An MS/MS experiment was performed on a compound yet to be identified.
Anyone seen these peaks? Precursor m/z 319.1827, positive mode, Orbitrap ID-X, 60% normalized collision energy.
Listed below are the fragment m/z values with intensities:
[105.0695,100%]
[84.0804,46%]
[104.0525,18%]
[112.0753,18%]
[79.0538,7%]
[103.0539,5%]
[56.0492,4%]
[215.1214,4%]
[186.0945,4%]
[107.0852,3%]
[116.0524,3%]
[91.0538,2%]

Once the [M+H]+ adduct is accounted for, M = 319.1827 - 1.0073 = 318.1754 Da.
Mass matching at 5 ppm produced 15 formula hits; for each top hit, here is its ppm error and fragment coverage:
C11H23FN8S +1.2 ppm, 88%
C18H23FN2O2 +3.4 ppm, 86%
C18H26N2OS -3.6 ppm, 98%
m/z 112.0753 -> C6H10NO+ (from C18H26N2OS); no match within C11H23FN8S.
The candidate C18H26N2OS wins on explained fragment intensity; error -3.6 ppm, RDBE 7.
Peak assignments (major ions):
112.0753 C6H10NO+, loss of C12H17NS
105.0695 C8H9+, loss of C10H18N2OS
104.0525 C4H10NS+, loss of C14H17NO
103.0539 C8H7+, loss of C10H20N2OS
84.0804 C5H10N+, loss of C13H17NOS; tetrahydropyridinium (piperidine type)
79.0538 C6H7+, loss of C12H20N2OS
56.0492 C3H6N+, loss of C15H21NOS
So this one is 4-[1-(1-phenylethyl)piperidine-3-carbonyl]thiomorpholine, C18H26N2OS, with SMILES CC(c1ccccc1)N1CCCC(C(=O)N2CCSCC2)C1.
